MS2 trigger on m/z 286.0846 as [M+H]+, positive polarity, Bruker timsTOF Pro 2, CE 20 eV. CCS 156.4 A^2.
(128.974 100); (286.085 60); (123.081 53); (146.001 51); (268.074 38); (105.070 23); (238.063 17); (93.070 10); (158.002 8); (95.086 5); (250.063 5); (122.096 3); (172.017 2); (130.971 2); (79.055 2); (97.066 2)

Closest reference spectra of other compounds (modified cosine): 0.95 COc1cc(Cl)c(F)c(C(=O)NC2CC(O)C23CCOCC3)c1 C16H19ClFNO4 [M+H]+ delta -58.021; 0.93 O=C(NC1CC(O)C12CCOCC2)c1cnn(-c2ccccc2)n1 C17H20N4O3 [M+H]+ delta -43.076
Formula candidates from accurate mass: C13H16ClNO4 (+1.9 ppm), C10H17ClFNO5 (-2.1 ppm), C11H15N3O4S (-3.5 ppm), C10H13FN5O2P (-6.2 ppm); 36 CHNOPSFCl formulas within 10 ppm
Formula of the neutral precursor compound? C13H16ClNO4
Key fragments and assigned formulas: 146.001 C5H5ClNO2+; 128.974 C5H2ClO2+; 123.081 C8H11O+
rdbe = 6
Compound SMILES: O=C(NC1CC(O)C12CCOCC2)c1ccoc1Cl
